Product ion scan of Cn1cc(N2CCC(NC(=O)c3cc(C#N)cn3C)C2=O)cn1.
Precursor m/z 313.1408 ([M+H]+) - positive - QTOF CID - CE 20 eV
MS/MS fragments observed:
105.046  2 (C6H5N2+), 107.061  2 (C6H7N2+), 110.072  3 (C5H8N3+), 133.040  100 (C7H5N2O+), 164.083  92 (C8H10N3O+), 179.094  3 (C8H11N4O+), 207.089  54 (C9H11N4O2+), 295.132  3 (C15H15N6O+), 313.142  42 (C15H17N6O2+)
Collision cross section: 180.9
